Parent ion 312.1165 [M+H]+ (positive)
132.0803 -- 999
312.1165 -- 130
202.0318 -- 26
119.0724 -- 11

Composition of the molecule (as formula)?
C17H17N3OS
Peak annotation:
132.0803 C9H10N+
Annotated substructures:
amide, aniline nitrogen, nitrile, benzene ring, thiophene
Molecule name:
N-(3-cyano-4,5-dimethyl-2-thienyl)-2-(2,3-dihydro-1H-indol-1-yl)acetamide
Inferred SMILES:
Cc1sc(NC(=O)CN2CCc3ccccc32)c(C#N)c1C
Instrument:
Orbitrap ID-X
Which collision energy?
NCE 20%
